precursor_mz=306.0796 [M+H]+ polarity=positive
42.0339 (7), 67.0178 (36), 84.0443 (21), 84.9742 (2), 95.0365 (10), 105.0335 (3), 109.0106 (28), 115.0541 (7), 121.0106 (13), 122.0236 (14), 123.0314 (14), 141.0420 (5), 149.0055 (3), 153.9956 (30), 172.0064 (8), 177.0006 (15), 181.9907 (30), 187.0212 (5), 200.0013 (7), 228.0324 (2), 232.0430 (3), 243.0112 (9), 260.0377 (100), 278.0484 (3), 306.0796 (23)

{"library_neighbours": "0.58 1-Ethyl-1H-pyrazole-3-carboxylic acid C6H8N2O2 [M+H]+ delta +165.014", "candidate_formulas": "C15H15NO4S (+0.5 ppm), C16H8FN5O (+3.4 ppm), C17H17Cl2N (-4.9 ppm); 28 CHNOPSFCl formulas within 5 ppm", "formula": "C15H15NO4S", "rdbe": "9", "groups": "ester, benzene ring, pyridine", "smiles": "CCOC(=O)c1c(C)[nH]c(=O)c(Sc2ccccc2)c1O", "instrument": "Orbitrap ID-X, MSn scans merged into one pseudo-MS2", "collision_energy": "NCE 20/30/40/60 merged"}
